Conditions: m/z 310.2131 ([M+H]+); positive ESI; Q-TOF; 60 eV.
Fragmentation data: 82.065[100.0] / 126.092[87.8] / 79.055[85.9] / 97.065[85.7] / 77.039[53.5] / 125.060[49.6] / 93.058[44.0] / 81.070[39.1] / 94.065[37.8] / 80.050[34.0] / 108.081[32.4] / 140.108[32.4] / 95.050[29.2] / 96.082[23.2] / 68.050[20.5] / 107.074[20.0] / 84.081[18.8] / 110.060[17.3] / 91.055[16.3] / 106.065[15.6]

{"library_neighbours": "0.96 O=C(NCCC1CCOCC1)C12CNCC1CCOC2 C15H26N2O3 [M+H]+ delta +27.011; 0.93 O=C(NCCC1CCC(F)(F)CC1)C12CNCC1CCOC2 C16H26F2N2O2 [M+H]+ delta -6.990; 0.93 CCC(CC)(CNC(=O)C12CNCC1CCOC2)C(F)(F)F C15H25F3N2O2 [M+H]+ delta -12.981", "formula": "C16H27N3O3", "precursor_ion": "C16H28N3O3+", "groups": "amide, secondary amine, morpholine, pyrrolidine", "smiles": "CC1(C)CN(C(=O)C23CNCC2CCOC3)CC2(CNC2)O1"}
